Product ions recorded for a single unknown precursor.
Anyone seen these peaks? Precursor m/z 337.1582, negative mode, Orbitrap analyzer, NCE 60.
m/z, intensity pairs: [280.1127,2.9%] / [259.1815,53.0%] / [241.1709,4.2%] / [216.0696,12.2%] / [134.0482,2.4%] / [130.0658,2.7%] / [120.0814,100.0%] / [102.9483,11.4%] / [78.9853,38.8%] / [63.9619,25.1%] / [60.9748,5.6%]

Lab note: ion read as [M-H]-, so M = 337.1582 + 1.0073 = 338.1655 Da.
23 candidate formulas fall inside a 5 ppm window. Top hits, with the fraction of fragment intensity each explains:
C11H27N6O2PS +0.3 ppm, 68%
C10H23FN8O2S +1.8 ppm, 68%
C17H26N2O3S -2.8 ppm, 96%
C15H20F2N6O -3.5 ppm, 47%
C13H28ClN4O2P +4.8 ppm, 62%
Best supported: C17H26N2O3S, mass error -2.8 ppm, RDBE 6.
Product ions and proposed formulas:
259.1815 C16H23N2O-, loss of CH2O2S
241.1709 C16H21N2-, loss of CH4O3S
216.0696 C9H14NO3S-, loss of C8H11N
120.0814 C8H10N-, loss of C9H15NO3S
78.9853 CH3O2S-, loss of C16H22N2O
63.9619 O2S-, loss of C17H25N2O
60.9748 CHOS-, loss of C16H24N2O2
Fragments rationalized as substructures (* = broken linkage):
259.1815 *N(CC(=O)Nc1cc(C)ccc1C)C1CCCCC1
216.0696 *C(=O)CN(C1CCCCC1)S(C)(=O)=O
120.0814 *Nc1cc(C)ccc1C
78.9853 *S(C)(=O)=O
In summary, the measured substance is Cc1ccc(C)c(NC(=O)CN(C2CCCCC2)S(C)(=O)=O)c1, of composition C17H26N2O3S.
